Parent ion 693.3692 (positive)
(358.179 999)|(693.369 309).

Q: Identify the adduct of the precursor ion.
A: [2M+Na]+
Q: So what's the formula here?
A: C19H26FNO3
Q: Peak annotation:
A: 358.179 C19H26FNNaO3+
Q: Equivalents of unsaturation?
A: 7
Q: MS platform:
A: Bruker timsTOF Pro 2
Q: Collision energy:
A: 20 eV
Q: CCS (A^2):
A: 269.0
